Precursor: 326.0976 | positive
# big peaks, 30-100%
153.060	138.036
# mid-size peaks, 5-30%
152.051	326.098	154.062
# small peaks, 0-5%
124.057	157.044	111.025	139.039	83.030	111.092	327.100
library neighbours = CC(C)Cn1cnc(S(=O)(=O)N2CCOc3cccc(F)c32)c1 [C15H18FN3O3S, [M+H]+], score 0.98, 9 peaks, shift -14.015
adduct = [M+H]+
formula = C14H16FN3O3S
precursor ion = C14H17FN3O3S+
smiles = C1COc2cc(F)ccc2N1S(=O)(=O)c1cn(C(C)C)cn1
instrument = Bruker timsTOF Pro 2
collision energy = 20/40/60 eV combined
ccs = 168.8
